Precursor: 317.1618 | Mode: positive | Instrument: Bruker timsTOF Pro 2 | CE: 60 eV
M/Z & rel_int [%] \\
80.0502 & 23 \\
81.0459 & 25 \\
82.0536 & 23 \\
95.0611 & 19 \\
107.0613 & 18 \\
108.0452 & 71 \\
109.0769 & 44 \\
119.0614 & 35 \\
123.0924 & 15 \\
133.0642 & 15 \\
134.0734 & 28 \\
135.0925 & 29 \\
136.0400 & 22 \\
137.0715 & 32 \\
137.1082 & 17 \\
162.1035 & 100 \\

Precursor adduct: [M+H]+. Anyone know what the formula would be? C16H20N4O3. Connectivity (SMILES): CCn1ccnc1C1OCCC1NC(=O)c1cc(C)nc(O)c1.
